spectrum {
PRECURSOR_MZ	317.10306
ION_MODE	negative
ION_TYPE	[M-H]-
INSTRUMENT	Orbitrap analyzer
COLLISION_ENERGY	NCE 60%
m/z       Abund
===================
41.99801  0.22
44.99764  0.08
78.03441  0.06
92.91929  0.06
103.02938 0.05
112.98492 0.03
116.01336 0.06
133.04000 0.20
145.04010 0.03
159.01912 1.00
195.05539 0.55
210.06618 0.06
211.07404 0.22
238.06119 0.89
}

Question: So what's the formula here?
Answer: C18H14N4O2
Question: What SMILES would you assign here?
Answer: O=C(Nc1ccccc1NC(=O)c1ccncc1)c1ccncc1
Question: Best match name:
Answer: N,N'-(1,2-Phenylene)diisonicotinamide
